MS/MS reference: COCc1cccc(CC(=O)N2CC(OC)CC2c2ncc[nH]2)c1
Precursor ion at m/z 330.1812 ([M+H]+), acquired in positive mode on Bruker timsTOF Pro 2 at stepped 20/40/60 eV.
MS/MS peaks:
69.045 (25), 100.077 (14), 105.071 (23), 119.061 (100), 168.114 (17), 266.129 (23), 298.155 (18), 330.182 (73)
